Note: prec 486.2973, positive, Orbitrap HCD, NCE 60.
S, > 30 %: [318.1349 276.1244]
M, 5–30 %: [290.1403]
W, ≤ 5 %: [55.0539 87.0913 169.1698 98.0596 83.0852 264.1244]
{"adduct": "[M+H]+", "neutral_mass": "485.2903", "precursor_ion": "C28H36N7O+", "fragments": "318.1349 C18H16N5O+, 290.1403 C17H16N5+, 276.1244 C16H14N5+", "formula": "C28H35N7O", "rdbe": "15", "groups": "amide, tertiary amine, benzene ring, piperazine, pyrazole", "smiles": "Cc1ccc(-c2cc3c4nnc(CCC(=O)N5CCN(C6CCCCC6)CC5)n4ccn3n2)cc1C"}
